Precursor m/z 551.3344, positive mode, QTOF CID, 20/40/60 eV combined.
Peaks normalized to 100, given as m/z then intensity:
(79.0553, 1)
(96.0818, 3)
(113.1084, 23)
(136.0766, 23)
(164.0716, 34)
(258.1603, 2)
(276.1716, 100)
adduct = [2M+H]+
precursor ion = C30H43N6O4+
formula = C15H21N3O2
groups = amide, primary amine, pyridine, pyrrolidine
smiles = Cc1cc(C)c(CC(=O)N2CC3CCC3(N)C2)c(=O)[nH]1
